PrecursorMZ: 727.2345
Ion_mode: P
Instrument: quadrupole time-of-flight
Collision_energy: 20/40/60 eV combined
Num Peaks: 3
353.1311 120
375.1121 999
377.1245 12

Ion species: [2M+Na]+. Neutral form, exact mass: 352.1223. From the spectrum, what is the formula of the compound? C20H17FN2O3. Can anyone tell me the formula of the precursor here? C40H34F2N4NaO6+.
